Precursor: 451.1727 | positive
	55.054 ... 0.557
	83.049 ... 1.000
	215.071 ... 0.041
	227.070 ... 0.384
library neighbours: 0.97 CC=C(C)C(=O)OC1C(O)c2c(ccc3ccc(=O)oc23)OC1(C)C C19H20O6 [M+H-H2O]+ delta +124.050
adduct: [M+Na]+
formula: C24H28O7
fragments: 227.070 C14H11O3+; 215.071 C13H11O3+; 83.049 C5H7O+; 55.054 C4H7+
smiles: CC=C(C)C(=O)OC1C(OC(=O)CC(C)C)c2c(ccc3ccc(=O)oc23)OC1(C)C
name: Praeruptorin E
main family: Acanthaceae
instrument: Orbitrap ID-X
collision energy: NCE 45%
